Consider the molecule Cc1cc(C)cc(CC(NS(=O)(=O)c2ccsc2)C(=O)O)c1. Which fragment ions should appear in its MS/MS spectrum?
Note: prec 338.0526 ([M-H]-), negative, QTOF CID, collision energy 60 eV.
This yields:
77.966 13 NO2S-
82.997 100 C4H3S-
97.000 6
98.007 3
146.958 7 C4H3O2S2-
161.969 25 C4H4NO2S2-
CCS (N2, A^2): 179.2
